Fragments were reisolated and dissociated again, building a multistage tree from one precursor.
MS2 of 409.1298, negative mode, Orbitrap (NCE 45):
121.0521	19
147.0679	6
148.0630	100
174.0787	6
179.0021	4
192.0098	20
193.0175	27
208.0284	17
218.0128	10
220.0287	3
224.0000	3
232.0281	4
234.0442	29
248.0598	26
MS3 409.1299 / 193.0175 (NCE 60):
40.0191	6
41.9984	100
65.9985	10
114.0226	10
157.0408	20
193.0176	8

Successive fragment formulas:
C19H18ClN8O-, minus C10H12N6 gives C9H6ClN2O-
Which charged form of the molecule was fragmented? [M-H]-
Determine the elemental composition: C19H19ClN8O
SMILES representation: Cc1nc2cncc(N3CCN(Cc4nc5ccc(Cl)cc5c(=O)[nH]4)CC3)n2n1
